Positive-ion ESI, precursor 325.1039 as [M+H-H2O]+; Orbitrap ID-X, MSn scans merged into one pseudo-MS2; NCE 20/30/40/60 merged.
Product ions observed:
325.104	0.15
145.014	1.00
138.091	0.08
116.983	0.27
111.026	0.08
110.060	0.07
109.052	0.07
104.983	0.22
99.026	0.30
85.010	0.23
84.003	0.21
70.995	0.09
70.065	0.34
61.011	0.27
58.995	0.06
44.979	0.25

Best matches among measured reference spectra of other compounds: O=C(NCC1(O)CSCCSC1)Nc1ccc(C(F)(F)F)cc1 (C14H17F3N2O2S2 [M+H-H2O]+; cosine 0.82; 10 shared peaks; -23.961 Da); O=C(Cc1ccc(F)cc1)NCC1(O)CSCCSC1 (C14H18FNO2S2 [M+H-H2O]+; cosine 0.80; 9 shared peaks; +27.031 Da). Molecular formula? C15H22N2O3S2. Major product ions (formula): 145.014 C6H9S2+; 99.026 C5H7S+; 70.065 C4H8N+. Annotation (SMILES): CCOc1ccccc1NC(=O)NCC1(O)CSCCSC1.
